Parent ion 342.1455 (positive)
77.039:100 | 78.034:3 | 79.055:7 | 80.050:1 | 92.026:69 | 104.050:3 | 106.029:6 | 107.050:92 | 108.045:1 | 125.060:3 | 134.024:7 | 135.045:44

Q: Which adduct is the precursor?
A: [M+H]+
Q: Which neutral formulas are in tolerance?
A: C15H20FN3O5 (-1.4 ppm), C18H19N3O4 (+2.0 ppm), C16H21F2N3OS (+2.6 ppm), C13H25FNO6P (-6.2 ppm), C12H24ClN3O6 (+8.4 ppm); 55 CHNOPSFCl formulas within 10 ppm
Q: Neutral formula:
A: C18H19N3O4
Q: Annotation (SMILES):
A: CNC(=O)c1ncoc1C1C2CC1N(C(=O)c1cccc(OC)c1)C2
Q: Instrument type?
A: Bruker timsTOF Pro 2
Q: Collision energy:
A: 60 eV
Q: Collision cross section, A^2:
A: 174.6
